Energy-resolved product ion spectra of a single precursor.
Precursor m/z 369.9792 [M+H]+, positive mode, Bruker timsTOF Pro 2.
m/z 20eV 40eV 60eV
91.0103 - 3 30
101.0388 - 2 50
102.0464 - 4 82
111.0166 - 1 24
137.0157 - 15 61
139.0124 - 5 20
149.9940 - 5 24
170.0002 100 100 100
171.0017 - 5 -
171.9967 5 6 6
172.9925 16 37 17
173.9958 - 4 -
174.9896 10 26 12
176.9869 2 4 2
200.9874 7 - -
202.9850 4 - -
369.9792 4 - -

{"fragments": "172.9925 C8H7Cl2+, 170.0002 C3H3F3N3S+, 137.0157 C8H6Cl+, 101.0388 C8H5+", "formula": "C12H8Cl2F3N3OS", "smiles": "O=C(CCc1cccc(Cl)c1Cl)Nc1nnc(C(F)(F)F)s1"}
